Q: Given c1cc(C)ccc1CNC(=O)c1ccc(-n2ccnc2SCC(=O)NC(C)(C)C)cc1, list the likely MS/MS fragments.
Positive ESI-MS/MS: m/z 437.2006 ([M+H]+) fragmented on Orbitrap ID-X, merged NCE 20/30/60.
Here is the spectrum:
(105.070, 100) <C8H9+>; (364.111, 58) <C20H18N3O2S+>; (437.201, 37) <C24H29N4O2S+>; (381.138, 9) <C20H21N4O2S+>; (189.048, 9) <C10H9N2S+>; (79.054, 3) <C6H7+>; (215.028, 3) <C11H7N2OS+>; (363.127, 3) <C20H19N4OS+>; (176.040, 3) <C9H8N2S+>; (130.065, 2) <C9H8N+>
